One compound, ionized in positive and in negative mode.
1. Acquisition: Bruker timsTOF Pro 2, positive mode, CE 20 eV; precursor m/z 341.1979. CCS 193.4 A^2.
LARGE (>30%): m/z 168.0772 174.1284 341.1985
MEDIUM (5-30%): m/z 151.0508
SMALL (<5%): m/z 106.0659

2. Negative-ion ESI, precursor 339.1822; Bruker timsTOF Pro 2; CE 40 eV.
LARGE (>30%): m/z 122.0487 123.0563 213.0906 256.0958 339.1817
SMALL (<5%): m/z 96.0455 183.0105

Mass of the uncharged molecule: 340.1906 from 341.1979 as [M+H]+, 340.1895 from 339.1822 as [M-H]-.
Q: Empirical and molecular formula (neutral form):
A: C19H24N4O2
Q: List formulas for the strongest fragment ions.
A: from the [M-H]- precursor, 256.0958 C13H12N4O2-; 123.0563 C6H7N2O-; 122.0487 C6H6N2O-
Q: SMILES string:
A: C1(C(NC(=O)c2nc(C)c(C)[nH]c2=O)c2cccnc2)CCCCC1
